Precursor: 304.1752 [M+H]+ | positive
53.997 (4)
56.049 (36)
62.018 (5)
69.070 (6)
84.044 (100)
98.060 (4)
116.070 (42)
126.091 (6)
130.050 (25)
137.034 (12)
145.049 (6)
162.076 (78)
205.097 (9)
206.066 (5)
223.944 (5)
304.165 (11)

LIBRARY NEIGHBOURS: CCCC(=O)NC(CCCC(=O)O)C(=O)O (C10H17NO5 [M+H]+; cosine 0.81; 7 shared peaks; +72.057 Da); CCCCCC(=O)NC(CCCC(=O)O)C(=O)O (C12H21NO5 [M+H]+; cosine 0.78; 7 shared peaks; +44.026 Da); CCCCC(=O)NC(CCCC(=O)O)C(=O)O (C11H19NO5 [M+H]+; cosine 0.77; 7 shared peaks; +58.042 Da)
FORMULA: C14H25NO6
FRAGMENTS: 162.076 C6H12NO4+, 145.049 C6H9O4+, 130.050 C5H8NO3+, 126.091 C7H12NO+, 116.070 C5H10NO2+, 84.044 C4H6NO+, 69.070 C5H9+, 56.049 C3H6N+
RDBE: 3
SMILES: COC(=O)CCC(NC(=O)OC(C)C)C(=O)OC(C)(C)C
INSTRUMENT: Orbitrap ID-X, MSn scans merged into one pseudo-MS2
COLLISION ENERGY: stepped or merged NCE 20/40/45/60
